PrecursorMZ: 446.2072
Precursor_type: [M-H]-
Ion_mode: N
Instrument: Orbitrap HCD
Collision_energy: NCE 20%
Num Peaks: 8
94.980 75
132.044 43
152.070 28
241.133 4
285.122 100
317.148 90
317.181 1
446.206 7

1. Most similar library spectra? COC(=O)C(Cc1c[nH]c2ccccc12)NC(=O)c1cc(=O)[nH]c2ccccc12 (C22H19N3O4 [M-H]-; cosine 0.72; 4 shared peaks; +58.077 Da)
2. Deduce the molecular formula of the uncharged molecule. C26H29N3O4
3. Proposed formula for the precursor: C26H28N3O4-
4. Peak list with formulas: 317.148 C17H21N2O4-, 285.122 C16H17N2O3-, 132.044 C8H6NO-
5. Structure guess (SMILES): COC(=O)C(Cc1c[nH]c2ccccc12)NC(=O)C(CC(C)C)N1Cc2ccccc2C1=O
6. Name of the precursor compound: EiM08-03966
